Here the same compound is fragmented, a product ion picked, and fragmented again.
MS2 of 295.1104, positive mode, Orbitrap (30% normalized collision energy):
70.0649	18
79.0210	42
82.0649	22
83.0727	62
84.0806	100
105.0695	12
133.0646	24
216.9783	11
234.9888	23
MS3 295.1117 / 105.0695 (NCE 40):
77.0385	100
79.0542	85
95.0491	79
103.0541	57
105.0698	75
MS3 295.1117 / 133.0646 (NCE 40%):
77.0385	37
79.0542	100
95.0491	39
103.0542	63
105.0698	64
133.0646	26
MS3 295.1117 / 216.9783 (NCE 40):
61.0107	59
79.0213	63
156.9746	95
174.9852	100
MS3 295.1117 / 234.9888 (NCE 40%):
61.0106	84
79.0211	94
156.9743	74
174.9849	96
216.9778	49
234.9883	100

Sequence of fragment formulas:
C14H19N2O3S+, minus C6H10N2O3S gives C8H9+
C14H19N2O3S+, minus C5H10N2O2S gives C9H9O+
Q: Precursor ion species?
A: [M+H-H2O]+
Q: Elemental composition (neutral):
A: C14H20N2O4S
Q: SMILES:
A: O=C(O)c1cccc(CCNS(=O)(=O)N2CCCCC2)c1
